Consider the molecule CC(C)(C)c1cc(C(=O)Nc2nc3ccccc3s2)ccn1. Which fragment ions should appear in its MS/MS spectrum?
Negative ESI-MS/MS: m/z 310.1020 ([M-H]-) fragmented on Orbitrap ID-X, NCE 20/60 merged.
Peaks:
41.998:27 57.975:195 148.009:153 294.070:214 295.077:20 310.102:999
